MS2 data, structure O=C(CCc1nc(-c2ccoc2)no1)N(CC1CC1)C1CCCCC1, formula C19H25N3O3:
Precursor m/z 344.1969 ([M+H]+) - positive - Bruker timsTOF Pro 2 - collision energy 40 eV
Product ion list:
72.045 7
82.029 12 C4H4NO+
83.086 11 C6H11+
84.045 10
100.040 100
107.061 14 C6H7N2+
109.040 13 C5H5N2O+
112.040 9
120.045 15
135.056 37 C7H7N2O+
154.087 8
163.051 51 C8H7N2O2+
